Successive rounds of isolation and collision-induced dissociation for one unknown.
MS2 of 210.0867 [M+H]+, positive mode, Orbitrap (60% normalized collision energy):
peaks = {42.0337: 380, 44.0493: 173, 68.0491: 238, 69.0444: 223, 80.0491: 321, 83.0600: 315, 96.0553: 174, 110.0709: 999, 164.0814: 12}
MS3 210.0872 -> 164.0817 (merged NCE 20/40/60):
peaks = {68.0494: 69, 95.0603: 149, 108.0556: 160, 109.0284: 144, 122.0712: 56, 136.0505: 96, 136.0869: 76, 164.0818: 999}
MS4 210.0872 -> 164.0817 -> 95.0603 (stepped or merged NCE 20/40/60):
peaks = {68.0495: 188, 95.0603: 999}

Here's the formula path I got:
C9H12N3O3+ -(CH2O2)-> C8H10N3O+ -(C3H3NO)-> C5H7N2+
Which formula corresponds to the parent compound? C9H11N3O3
Canonical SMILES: Cn1cc(N2CC(C(=O)O)CC2=O)cn1
